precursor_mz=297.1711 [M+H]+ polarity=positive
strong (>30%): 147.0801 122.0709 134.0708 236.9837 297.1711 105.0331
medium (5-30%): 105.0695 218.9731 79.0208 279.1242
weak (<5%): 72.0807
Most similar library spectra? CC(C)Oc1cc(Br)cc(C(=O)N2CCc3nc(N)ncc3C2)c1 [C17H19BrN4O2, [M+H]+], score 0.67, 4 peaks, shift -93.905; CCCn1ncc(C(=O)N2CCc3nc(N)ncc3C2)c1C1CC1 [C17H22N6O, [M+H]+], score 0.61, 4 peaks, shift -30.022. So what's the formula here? C17H20N4O. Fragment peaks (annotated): 147.0801 C10H11O+, 134.0708 C7H8N3+, 122.0709 C6H8N3+, 105.0695 C8H9+, 105.0331 C7H5O+. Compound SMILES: CC(C)c1ccc(C(=O)N2CCc3nc(N)ncc3C2)cc1. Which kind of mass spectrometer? Orbitrap ID-X. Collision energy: NCE 30%.
